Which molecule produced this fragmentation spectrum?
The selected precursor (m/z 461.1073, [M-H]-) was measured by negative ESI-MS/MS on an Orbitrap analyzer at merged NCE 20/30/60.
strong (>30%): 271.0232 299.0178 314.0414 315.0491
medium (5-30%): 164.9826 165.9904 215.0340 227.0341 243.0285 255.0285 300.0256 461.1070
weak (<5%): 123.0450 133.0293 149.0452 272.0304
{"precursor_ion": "C22H21O11-", "formula": "C22H22O11", "rdbe": "12", "smiles": "COc1cc(O)c2c(=O)c(OC3OC(C)C(O)C(O)C3O)c(-c3ccc(O)cc3)oc2c1O"}
